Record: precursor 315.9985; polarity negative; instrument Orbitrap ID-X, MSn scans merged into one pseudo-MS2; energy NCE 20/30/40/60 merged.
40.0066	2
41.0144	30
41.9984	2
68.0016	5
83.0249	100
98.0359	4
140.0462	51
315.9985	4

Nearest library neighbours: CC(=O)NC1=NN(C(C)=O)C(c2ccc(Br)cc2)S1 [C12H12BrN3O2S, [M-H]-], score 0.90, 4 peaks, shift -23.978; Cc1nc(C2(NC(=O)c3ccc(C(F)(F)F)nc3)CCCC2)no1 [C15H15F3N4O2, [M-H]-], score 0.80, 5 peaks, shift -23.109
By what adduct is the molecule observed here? [M-H]-
Which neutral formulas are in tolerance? C9H5F6N3OS (+0.1 ppm), C11H12ClN3O2S2 (-0.5 ppm), C11H9ClF5NS (-2.1 ppm); 42 CHNOPSFCl formulas within 5 ppm
Empirical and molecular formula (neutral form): C11H12ClN3O2S2
Double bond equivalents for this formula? 7
Propose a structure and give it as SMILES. CC(=O)NC1=NN(C(C)=O)C(C)(c2ccc(Cl)s2)S1
